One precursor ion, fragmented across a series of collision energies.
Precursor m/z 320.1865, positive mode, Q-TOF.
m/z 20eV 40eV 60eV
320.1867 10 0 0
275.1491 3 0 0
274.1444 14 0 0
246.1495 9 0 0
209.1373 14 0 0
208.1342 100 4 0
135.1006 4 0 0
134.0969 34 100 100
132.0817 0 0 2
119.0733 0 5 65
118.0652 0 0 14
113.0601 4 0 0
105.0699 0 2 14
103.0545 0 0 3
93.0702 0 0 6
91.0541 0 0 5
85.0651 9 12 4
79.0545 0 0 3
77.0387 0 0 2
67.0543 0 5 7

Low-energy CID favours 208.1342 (C12H18NO2+), whereas high-energy CID favours 134.0969 (C9H12N+).
Question: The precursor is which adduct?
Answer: [M+H]+
Question: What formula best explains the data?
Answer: C18H25NO4
Question: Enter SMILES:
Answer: CCOC(=O)C(Cc1ccccc1)N(C)C(=O)C1CCOCC1
Question: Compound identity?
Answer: ethyl 2-[N-methyl-1-(oxan-4-yl)formamido]-3-phenylpropanoate
